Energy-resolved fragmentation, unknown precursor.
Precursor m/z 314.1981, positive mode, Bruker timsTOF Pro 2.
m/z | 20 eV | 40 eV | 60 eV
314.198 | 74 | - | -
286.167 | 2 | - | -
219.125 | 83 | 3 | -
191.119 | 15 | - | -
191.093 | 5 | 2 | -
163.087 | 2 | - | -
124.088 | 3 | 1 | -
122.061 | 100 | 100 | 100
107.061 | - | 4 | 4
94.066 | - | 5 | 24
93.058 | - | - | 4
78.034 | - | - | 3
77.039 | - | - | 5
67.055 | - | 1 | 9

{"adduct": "[M+H]+", "fragments": "219.125 C11H15N4O+; 191.119 C11H15N2O+; 122.061 C7H8NO+; 94.066 C6H8N+", "formula": "C17H23N5O", "smiles": "Cc1ccc(C(=O)N2CCC(N(C)Cc3ncccn3)C2)n1C", "name": "1-(1,5-dimethyl-1H-pyrrole-2-carbonyl)-N-methyl-N-[(pyrimidin-2-yl)methyl]pyrrolidin-3-amine"}
